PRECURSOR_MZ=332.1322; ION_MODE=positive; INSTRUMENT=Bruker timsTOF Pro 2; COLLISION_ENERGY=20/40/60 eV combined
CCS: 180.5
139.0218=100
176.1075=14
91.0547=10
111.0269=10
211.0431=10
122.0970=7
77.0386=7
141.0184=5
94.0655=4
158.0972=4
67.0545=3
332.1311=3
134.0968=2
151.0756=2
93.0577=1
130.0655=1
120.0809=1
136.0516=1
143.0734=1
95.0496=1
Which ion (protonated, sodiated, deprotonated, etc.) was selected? [M+H]+. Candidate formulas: C18H19ClFN3 (-0.7 ppm), C18H21NO3S (+2.1 ppm), C10H17F4N5O3 (-5.5 ppm), C15H25NO3S2 (-8.0 ppm), C18H18FNO4 (+8.9 ppm); 55 CHNOPSFCl formulas within 10 ppm. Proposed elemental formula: C18H21NO3S. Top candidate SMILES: CCc1ccccc1NC(=O)CCS(=O)(=O)c1ccc(C)cc1. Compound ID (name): N-(2-ethylphenyl)-3-(4-methylbenzenesulfonyl)propanamide.
